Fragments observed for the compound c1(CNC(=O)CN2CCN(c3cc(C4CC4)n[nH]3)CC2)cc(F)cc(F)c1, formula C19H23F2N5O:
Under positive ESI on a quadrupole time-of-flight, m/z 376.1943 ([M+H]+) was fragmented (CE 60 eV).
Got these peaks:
<mz>80.050 82.066 107.061 120.058 122.072 124.088 127.036 134.072 136.089 148.088 150.104 162.104 175.099 189.114 190.122 205.146</mz>
<h>5.8 10.3 5.4 7.1 7.5 10.5 11.8 28.6 9.3 7.4 38.2 30.1 82.3 12.9 100.0 5.7</h>
Ion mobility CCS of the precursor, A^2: 198.6
